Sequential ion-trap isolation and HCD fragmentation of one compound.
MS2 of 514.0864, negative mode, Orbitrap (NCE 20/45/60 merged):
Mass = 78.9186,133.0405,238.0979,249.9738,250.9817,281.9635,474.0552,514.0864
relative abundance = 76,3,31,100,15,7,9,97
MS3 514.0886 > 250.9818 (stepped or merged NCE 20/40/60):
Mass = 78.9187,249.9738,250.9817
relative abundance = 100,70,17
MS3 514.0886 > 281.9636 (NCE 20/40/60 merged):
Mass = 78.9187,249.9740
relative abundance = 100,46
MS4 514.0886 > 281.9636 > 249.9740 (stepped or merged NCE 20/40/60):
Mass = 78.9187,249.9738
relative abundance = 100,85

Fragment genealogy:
C26H21BrN5O2- -(C16H13N3O)-> C10H8BrN2O-
Question: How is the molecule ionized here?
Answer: [M-H]-
Question: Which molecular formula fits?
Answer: C26H22BrN5O2
Question: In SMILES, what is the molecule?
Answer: C#CCN(Cc1cc2c(=O)nc(C)[nH]c2cc1Br)c1ccc(C(=O)NCc2cccnc2)cc1
